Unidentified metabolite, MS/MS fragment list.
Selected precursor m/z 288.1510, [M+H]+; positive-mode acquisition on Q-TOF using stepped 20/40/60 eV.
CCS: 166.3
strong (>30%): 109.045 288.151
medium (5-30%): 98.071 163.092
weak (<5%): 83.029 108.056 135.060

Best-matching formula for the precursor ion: C16H19FN3O+. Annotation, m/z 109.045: C7H6F+. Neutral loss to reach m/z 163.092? C5H7N3O. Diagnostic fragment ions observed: 109.045 = fluorobenzyl. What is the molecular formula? C16H18FN3O. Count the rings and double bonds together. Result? 9. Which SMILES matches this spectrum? c1cn(C)nc1NC(=O)C1(c2ccccc2F)CCCC1.
